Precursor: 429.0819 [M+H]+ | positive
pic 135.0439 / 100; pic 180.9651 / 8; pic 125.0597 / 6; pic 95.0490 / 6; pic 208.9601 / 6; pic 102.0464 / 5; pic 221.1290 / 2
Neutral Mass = 428.0736
Formula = C21H21BrN2O3
Precursor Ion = C21H22BrN2O3+
Smiles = COc1ccc(C(=O)N2CCN(C(=O)C=Cc3ccc(Br)cc3)CC2)cc1
Instrument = Orbitrap ID-X
Collision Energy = stepped or merged NCE 15/20/60
